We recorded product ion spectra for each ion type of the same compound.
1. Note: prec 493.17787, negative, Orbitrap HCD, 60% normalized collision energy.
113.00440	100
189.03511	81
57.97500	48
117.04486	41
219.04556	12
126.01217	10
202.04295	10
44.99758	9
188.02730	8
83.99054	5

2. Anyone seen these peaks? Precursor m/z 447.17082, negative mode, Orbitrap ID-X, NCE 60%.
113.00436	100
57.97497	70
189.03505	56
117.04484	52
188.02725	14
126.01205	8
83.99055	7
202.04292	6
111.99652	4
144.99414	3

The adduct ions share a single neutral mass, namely 448.1797 from 493.17787 as [M+HCOO]-, 448.1781 from 447.17082 as [M-H]-.
{"formula": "C22H24N8OS", "fragments": "from the [M-H]- precursor, 202.04292 C10H8N3S-, 188.02725 C9H6N3S-, 126.01205 C4H4N3S-", "smiles": "CN(C)c1nc(N)nc(CSc2nnc(CCc3ccccc3O)n2-c2ccccc2)n1"}
